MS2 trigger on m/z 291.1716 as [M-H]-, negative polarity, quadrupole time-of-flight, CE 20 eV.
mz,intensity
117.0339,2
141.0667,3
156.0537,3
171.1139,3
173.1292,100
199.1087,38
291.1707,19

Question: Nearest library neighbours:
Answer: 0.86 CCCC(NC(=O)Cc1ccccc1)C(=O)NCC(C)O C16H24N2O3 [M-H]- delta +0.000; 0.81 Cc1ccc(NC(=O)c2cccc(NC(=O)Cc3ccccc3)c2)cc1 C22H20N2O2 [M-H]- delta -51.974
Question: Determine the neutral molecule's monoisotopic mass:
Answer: 292.1787
Question: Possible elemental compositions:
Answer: C16H24N2O3 (+0.6 ppm), C10H25N6O2P (+4.2 ppm), C14H29O4P (-5.0 ppm), C14H23F3N2O (+9.0 ppm); 14 CHNOPSFCl formulas within 10 ppm
Question: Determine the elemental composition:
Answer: C16H24N2O3
Question: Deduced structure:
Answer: CC(O)CNC(=O)C(NC(=O)Cc1ccccc1)C(C)C
Question: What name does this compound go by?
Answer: N-[(2R)-2-hydroxypropyl]-3-methyl-2-(2-phenylacetamido)butanamide
